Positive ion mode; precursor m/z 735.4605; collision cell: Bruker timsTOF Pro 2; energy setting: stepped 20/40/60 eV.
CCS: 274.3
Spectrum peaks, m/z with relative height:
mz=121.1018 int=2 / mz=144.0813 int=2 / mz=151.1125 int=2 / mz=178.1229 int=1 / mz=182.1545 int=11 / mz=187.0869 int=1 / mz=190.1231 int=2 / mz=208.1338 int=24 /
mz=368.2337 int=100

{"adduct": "[2M+H]+", "formula": "C22H29N3O2", "smiles": "O=C(NCCc1cccc2[nH]ccc12)N1CC2(CCOCC2)C2CCCC21"}
